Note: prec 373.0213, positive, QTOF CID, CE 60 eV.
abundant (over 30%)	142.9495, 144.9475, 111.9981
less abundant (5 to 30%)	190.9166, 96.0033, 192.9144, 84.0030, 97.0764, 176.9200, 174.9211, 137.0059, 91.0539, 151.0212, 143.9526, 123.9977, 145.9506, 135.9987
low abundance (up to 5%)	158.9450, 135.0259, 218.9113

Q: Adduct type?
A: [M+H]+
Q: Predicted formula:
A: C14H17BrN2O3S
Q: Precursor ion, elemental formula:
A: C14H18BrN2O3S+
Q: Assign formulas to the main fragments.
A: 190.9166 C5H4BrOS+; 142.9495 C5H4Br+; 97.0764 C5H9N2+
Q: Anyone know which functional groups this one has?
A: benzene ring; pyrazole; aryl bromide
Q: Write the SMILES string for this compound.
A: CCCOc1ccc(Br)cc1S(=O)(=O)n1nc(C)cc1C
Q: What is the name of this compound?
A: 1-(5-bromo-2-propoxybenzenesulfonyl)-3,5-dimethyl-1H-pyrazole
